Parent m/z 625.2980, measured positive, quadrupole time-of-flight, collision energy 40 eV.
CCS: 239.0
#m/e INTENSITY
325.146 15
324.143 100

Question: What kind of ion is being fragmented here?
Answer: [2M+Na]+
Question: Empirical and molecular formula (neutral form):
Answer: C15H19N5O2
Question: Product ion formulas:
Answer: 324.143 C15H19N5NaO2+
Question: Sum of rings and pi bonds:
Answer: 9
